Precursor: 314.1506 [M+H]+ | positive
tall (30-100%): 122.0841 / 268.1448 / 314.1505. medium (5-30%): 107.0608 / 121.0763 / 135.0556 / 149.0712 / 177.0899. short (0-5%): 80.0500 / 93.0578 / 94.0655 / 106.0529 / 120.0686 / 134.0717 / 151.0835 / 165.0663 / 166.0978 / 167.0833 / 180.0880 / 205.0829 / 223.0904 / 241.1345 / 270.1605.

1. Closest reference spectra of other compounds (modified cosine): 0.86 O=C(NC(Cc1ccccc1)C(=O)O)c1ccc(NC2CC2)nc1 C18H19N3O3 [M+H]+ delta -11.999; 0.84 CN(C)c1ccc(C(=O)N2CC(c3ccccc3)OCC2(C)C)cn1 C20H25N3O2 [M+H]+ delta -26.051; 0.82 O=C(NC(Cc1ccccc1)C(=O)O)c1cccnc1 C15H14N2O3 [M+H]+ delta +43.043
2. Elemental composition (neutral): C17H19N3O3
3. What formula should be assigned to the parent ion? C17H20N3O3+
4. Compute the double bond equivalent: 10
5. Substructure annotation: carboxylic acid; amide; benzene ring; pyridine
6. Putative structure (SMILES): CN(C)c1ccc(C(=O)NC(Cc2ccccc2)C(=O)O)cn1
7. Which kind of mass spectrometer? Bruker timsTOF Pro 2
8. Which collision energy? 20/40/60 eV combined
9. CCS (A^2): 180.4
